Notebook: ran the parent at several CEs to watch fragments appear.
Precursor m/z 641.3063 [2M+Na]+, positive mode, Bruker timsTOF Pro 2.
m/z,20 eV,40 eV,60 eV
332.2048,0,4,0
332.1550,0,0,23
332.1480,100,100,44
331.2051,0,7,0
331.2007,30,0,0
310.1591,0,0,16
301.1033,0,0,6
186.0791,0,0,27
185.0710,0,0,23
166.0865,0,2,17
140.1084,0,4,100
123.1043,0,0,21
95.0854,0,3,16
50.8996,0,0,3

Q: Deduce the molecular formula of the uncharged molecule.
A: C17H19N5O
Q: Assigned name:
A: 5-methyl-1-phenyl-N-(1-propyl-1H-pyrazol-4-yl)-1H-pyrazole-3-carboxamide
Q: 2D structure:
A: CCCn1cc(NC(=O)c2cc(C)n(-c3ccccc3)n2)cn1
